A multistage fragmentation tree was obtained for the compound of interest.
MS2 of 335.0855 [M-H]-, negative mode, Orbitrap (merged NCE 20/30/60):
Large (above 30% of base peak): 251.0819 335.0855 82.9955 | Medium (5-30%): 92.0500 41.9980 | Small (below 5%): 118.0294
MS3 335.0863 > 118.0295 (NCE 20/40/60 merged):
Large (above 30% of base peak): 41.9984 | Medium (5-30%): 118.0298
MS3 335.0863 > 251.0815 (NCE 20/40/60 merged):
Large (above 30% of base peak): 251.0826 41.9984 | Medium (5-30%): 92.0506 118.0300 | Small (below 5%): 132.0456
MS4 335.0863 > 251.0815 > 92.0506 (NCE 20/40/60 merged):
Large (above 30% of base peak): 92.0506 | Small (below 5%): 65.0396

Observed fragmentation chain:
C19H15N2O2S- -(C12H11NOS)-> C7H4NO-
C19H15N2O2S- -(C4H4S)-> C15H11N2O2- -(C9H5NO2)-> C6H6N-
Best-fit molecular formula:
C19H16N2O2S
Top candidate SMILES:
Cc1cccc(NC(=O)c2cccc(NC(=O)c3cccs3)c2)c1
